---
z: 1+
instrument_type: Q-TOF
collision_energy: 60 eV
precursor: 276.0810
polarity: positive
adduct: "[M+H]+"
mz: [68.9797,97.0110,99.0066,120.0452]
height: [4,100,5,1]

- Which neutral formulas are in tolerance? C13H13N3O2S (+3.2 ppm), C10H12ClF2N5 (-4.4 ppm), C15H11F2NO2 (-7.5 ppm); 35 CHNOPSFCl formulas within 10 ppm
- Formula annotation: C13H13N3O2S
- What's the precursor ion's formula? C13H14N3O2S+
- Exercise: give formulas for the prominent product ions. 97.0110 C5H5S+
- Propose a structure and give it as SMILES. Cc1cc(-c2nnc(NCc3ccsc3)o2)c(C)o1
